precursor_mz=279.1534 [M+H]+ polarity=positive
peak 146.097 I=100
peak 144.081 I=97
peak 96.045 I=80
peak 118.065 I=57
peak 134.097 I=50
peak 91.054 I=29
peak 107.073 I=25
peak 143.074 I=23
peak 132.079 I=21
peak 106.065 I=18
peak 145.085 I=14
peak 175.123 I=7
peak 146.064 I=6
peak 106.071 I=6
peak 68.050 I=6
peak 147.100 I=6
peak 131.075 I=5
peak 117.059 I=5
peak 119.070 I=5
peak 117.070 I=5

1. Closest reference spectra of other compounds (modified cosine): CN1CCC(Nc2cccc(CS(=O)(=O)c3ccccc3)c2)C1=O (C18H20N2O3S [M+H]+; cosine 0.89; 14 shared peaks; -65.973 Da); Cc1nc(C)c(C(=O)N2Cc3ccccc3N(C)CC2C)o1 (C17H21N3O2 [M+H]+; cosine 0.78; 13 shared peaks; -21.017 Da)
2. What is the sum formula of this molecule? C15H22N2OS
3. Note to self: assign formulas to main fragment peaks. 146.097 C10H12N+, 144.081 C10H10N+, 143.074 C10H9N+, 134.097 C9H12N+, 118.065 C8H8N+, 107.073 C7H9N+, 96.045 C5H6NO+, 91.054 C7H7+
4. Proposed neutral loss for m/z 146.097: C5H11NOS
5. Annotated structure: CC(C)SCc1cccc(NC2CCN(C)C2=O)c1
6. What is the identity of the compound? 1-methyl-3-({3-[(propan-2-ylsulfanyl)methyl]phenyl}amino)pyrrolidin-2-one
7. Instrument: Bruker timsTOF Pro 2
8. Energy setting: 40 eV
9. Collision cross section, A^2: 171.2
